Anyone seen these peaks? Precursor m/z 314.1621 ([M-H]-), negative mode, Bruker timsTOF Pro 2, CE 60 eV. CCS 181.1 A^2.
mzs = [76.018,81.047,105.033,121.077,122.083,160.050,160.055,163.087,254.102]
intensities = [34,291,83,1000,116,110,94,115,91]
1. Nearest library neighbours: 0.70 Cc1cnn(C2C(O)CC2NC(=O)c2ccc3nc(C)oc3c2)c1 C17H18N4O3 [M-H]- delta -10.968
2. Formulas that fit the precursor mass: C16H21N5O2 (-0.5 ppm), C13H25ClF3N3 (+1.5 ppm), C13H27F2NO3S (+4.5 ppm), C14H26N3O3P (-5.7 ppm), C9H26N5O5P (+7.0 ppm); 23 CHNOPSFCl formulas within 10 ppm
3. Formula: C16H21N5O2
4. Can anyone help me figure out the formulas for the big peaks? 163.087 C9H11N2O-, 121.077 C7H9N2-, 81.047 C4H5N2-
5. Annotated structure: CN(C)c1ccc(C(=O)NC2CCOC2c2ccnn2C)cn1
